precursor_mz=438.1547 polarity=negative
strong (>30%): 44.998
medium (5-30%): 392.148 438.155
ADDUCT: [M+HCOO]-
CANDIDATE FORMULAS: C14H29ClFNO8 (-0.2 ppm), C15H28Cl2F3N3O (+0.9 ppm), C17H32NO3PS2 (+1.0 ppm), C21H22F3NO3 (+3.4 ppm); 57 CHNOPSFCl formulas within 5 ppm
FORMULA: C21H22F3NO3
FRAGMENTS: 392.148 C21H21F3NO3-
SMILES: FC(F)(F)Oc1ccc(CC(=O)NC2CCC(O)(c3ccccc3)CC2)cc1
INSTRUMENT: Orbitrap ID-X
COLLISION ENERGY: NCE 15
